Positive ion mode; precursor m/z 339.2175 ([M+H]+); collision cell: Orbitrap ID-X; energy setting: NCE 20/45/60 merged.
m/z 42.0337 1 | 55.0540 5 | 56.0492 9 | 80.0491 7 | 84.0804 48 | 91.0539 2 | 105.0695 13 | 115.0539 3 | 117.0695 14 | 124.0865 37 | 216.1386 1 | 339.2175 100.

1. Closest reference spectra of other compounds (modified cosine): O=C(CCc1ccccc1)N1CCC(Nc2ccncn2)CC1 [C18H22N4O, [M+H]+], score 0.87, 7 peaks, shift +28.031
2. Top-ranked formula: C20H26N4O
3. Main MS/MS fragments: 124.0865 C6H10N3+, 117.0695 C9H9+, 105.0695 C8H9+, 84.0804 C5H10N+, 56.0492 C3H6N+
4. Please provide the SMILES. Cc1cc(N(C)C2CCN(C(=O)CCc3ccccc3)CC2)ncn1
